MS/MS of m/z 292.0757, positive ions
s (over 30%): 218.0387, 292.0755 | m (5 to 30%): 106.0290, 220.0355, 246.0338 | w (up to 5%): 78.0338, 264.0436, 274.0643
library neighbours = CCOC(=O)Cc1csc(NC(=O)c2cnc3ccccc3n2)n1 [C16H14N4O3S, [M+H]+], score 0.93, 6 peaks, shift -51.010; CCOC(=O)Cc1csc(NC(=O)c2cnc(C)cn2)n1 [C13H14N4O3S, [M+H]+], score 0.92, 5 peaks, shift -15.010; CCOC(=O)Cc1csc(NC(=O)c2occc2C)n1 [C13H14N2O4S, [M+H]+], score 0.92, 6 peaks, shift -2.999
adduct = [M+H]+
formula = C13H13N3O3S
smiles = CCOC(=O)Cc1csc(NC(=O)c2ccccn2)n1
instrument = Bruker timsTOF Pro 2
collision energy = 20 eV
ccs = 165.7
